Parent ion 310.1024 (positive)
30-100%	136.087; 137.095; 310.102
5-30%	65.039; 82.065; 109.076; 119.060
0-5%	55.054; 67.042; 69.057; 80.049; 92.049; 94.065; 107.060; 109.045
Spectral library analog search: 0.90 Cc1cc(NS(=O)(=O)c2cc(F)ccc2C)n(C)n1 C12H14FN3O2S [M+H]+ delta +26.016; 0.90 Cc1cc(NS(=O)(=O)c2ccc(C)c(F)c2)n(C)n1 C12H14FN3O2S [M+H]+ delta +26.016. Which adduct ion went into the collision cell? [M+H]+. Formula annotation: C14H16FN3O2S. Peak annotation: 137.095 C7H11N3+, 136.087 C7H10N3+, 109.076 C6H9N2+. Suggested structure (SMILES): Cc1ccc(S(=O)(=O)Nc2c3c(nn2C)CCC3)c(F)c1. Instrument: Orbitrap ID-X, MSn scans merged into one pseudo-MS2. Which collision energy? stepped or merged NCE 20/40/45/60.
